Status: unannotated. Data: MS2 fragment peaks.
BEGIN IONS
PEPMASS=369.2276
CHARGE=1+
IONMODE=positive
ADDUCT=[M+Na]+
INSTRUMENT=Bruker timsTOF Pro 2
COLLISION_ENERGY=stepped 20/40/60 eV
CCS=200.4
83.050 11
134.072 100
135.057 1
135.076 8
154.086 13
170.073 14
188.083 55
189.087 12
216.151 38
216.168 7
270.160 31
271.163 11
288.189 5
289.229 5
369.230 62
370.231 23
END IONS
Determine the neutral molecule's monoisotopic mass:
346.2369
How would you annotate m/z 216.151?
C13H18N3+
Interpret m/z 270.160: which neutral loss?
C3H10NNaO
From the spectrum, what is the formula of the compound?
C19H30N4O2
List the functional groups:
amide, tertiary amine, pyridine, piperazine
Assigned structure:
CN(C)Cc1ccc(N2CCN(C(=O)CC3CCCCO3)CC2)nc1
